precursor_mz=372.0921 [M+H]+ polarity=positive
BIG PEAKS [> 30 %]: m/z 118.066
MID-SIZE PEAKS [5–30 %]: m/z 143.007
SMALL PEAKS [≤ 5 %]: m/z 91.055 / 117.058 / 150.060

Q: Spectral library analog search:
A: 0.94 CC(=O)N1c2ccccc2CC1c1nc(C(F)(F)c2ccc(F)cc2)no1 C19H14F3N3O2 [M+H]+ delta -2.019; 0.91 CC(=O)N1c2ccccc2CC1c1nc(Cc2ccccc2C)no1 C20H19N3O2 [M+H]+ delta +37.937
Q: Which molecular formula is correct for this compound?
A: C19H15ClFN3O2
Q: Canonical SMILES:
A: CC(=O)N1c2ccccc2CC1c1nc(Cc2ccc(F)cc2Cl)no1
Q: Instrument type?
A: Bruker timsTOF Pro 2
Q: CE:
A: 40 eV
Q: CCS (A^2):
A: 178.7
